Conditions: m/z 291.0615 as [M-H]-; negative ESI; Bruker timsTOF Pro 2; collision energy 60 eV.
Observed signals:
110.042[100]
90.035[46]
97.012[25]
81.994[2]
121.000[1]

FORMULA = C14H13FN2O2S
FRAGMENTS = 110.042 C6H5FN-, 97.012 C5H5S-, 90.035 C6H4N-
SMILES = c1cc(C(=O)NCC(=O)Nc2cccc(F)c2)sc1C
